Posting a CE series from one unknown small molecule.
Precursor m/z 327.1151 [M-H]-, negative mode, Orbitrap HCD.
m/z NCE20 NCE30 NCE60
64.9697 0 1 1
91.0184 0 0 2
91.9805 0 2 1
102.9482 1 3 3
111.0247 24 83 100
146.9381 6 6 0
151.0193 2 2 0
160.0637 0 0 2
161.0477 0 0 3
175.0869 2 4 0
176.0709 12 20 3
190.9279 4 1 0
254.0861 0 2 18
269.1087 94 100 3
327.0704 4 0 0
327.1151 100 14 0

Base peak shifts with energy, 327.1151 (C18H16FN2O3-) first, then 111.0247 (C6H4FO-) at the top of the ramp.
- Assigned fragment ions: 269.1087 C16H14FN2O-; 254.0861 C15H11FN2O-; 176.0709 C10H10NO2-; 111.0247 C6H4FO-
- Composition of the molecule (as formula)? C18H17FN2O3
- Write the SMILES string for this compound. CN1C(=O)CCc2cc(NC(=O)COc3ccc(F)cc3)ccc21
